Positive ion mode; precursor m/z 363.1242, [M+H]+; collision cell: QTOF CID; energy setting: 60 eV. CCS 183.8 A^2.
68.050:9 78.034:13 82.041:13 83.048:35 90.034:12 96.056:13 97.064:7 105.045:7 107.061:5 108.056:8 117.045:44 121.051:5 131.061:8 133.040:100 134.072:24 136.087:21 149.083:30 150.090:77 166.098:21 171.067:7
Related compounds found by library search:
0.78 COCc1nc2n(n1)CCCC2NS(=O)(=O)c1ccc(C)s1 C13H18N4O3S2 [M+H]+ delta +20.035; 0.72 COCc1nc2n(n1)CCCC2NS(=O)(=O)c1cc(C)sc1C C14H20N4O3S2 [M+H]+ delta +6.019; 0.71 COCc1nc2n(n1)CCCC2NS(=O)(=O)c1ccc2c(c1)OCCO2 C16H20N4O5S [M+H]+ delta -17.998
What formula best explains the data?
C15H18N6O3S
RDBE:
10
Report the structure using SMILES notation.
COCc1nc2n(n1)CCCC2NS(=O)(=O)c1c[nH]c2ncccc12
